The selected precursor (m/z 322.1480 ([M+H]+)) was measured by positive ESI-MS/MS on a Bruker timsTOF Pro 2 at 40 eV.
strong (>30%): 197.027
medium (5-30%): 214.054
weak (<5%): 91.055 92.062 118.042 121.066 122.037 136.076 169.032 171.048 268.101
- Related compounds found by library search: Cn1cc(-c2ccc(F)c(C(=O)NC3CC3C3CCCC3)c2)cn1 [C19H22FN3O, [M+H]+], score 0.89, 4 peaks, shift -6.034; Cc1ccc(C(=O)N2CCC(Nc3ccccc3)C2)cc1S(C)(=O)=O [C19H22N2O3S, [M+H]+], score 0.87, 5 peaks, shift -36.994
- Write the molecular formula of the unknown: C17H23NO3S
- Which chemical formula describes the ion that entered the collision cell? C17H24NO3S+
- Main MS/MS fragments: 214.054 C9H12NO3S+, 197.027 C9H9O3S+
- Structure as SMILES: c1cc(C(=O)N(C2CCC2)C2CCC2)cc(S(C)(=O)=O)c1C
- Title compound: N,N-dicyclobutyl-3-methanesulfonyl-4-methylbenzamide
